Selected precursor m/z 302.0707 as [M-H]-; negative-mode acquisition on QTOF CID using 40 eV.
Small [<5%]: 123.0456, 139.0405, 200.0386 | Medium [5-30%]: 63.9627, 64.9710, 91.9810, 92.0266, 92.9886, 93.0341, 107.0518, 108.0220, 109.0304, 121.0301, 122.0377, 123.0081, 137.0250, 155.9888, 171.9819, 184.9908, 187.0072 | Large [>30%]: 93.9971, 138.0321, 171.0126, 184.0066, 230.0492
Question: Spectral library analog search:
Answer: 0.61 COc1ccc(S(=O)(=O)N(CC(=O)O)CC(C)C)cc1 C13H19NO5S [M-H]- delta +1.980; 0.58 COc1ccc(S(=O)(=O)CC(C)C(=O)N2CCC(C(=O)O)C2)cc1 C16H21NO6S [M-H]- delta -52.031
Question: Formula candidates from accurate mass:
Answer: C12H17NO6S (+1.0 ppm), C12H18Cl2F3N (+3.8 ppm), C8H16F3N5S2 (-6.4 ppm), C10H11F6N3O (-8.8 ppm); 50 CHNOPSFCl formulas within 10 ppm
Question: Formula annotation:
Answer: C12H17NO6S
Question: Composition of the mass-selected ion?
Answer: C12H16NO6S-
Question: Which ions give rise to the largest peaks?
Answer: 230.0492 C9H12NO4S-, 187.0072 C7H7O4S-, 184.0066 C7H6NO3S-, 171.0126 C7H7O3S-, 122.0377 C7H6O2-, 121.0301 C7H5O2-, 93.9971 CH4NO2S-, 64.9710 HO2S-
Question: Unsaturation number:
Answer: 5
Question: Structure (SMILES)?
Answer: COc1cccc(S(=O)(=O)N(C)CCC(=O)O)c1OC
